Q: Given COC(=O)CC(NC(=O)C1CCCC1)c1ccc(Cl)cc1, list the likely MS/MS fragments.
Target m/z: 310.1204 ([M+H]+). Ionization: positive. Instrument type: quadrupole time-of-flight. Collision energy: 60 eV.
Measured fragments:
30-100% at m/z 69.0697, 91.0543, 138.9952, 155.0264.
5-30% at m/z 102.0465, 111.0000, 114.0918, 125.0156, 137.0160, 140.0267.
